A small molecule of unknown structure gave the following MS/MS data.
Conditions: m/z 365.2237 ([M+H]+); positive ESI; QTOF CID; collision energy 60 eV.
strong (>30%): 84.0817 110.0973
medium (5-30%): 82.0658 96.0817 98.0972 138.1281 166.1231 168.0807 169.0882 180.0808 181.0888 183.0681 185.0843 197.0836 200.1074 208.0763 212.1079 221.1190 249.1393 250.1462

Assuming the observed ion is [M+H]+, M is 365.2237 - 1.0073 = 364.2164 Da.
How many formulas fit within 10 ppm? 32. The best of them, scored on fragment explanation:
C16H28N8S +1.8 ppm, 78%
C23H28N2O2 +3.7 ppm, 100%
C15H32N4O4S +5.5 ppm, 83%
C18H26F2N6 -6.3 ppm, 85%
C16H25FN8O +7.9 ppm, 93%
Note: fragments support C23H28N2O2 best. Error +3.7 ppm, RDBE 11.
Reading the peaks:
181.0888 C13H11N+, loss of C10H18NO2
138.1281 C9H16N+, loss of C14H13NO2
110.0973 C7H12N+, loss of C16H17NO2
98.0972 C6H12N+, loss of C17H17NO2
84.0817 C5H10N+, loss of C18H19NO2; tetrahydropyridinium (piperidine type)
Fragment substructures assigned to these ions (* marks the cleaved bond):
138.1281 *C1CCCN(C2CCC2)C1
Top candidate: 1-cyclobutyl-N-{4'-methoxy-[1,1'-biphenyl]-2-yl}piperidine-3-carboxamide, C23H28N2O2, SMILES COc1ccc(-c2ccccc2NC(=O)C2CCCN(C3CCC3)C2)cc1
Caveat: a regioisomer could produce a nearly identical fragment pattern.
